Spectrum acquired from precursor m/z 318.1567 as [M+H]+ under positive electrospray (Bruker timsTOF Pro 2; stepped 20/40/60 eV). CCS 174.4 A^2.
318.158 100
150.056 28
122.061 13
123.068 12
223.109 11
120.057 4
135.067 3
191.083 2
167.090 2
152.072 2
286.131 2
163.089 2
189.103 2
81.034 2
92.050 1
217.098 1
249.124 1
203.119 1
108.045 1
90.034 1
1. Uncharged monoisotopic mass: 317.1488
2. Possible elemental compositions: C9H25Cl2N7O (-1.1 ppm), C12H20FN5O4 (-1.6 ppm), C15H19N5O3 (+2.0 ppm), C13H16FN9 (-5.8 ppm), C15H19F4N3 (-6.6 ppm); 31 CHNOPSFCl formulas within 10 ppm
3. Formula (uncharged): C15H19N5O3
4. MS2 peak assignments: 223.109 C11H15N2O3+; 150.056 C8H8NO2+; 123.068 C5H7N4+; 122.061 C7H8NO+; 120.057 C6H6N3+
5. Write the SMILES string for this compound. COc1cc(C(=O)N2CC(OC)CC2c2ncn[nH]2)cc(C)n1
